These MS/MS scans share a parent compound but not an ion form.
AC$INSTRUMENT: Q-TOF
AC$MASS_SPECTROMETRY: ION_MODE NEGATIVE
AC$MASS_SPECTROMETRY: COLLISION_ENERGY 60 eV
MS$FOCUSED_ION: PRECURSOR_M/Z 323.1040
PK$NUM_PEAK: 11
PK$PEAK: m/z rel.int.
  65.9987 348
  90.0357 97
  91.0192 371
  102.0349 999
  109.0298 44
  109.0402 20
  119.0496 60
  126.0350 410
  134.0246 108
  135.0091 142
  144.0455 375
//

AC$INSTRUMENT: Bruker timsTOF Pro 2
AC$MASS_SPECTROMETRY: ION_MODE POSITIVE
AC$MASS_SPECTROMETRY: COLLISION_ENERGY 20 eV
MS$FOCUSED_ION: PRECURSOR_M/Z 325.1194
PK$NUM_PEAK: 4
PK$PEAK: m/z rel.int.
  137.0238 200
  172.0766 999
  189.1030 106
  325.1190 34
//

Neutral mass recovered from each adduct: 324.1113 from 323.1040 as [M-H]-, 324.1121 from 325.1194 as [M+H]+.
{"formula": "C18H16N2O4", "fragments": "from the [M+H]+ precursor, 189.1030 C11H13N2O+; 172.0766 C11H10NO+; 137.0238 C7H5O3+", "smiles": "CC(NC(=O)c1ccc(O)cc1O)c1ncc(-c2ccccc2)o1"}
